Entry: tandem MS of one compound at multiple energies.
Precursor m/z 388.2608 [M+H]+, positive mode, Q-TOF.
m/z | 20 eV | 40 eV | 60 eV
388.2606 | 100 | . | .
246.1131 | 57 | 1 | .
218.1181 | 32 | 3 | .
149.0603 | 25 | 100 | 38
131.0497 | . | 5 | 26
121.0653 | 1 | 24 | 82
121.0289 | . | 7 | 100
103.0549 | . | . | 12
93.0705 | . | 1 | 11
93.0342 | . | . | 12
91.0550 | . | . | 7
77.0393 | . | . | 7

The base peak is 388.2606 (C22H34N3O3+) when the collision energy is low and 121.0289 (C7H5O2+) when it is high.
For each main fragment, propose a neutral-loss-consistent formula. 246.1131 C14H16NO3+, 218.1181 C13H16NO2+, 149.0603 C9H9O2+, 131.0497 C9H7O+, 121.0653 C8H9O+, 121.0289 C7H5O2+, 103.0549 C8H7+, 93.0705 C7H9+. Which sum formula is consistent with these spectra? C22H33N3O3. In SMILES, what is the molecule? CCOc1ccccc1C(=O)N1CCCC1C(=O)N1CCC(CN(C)CC)C1.
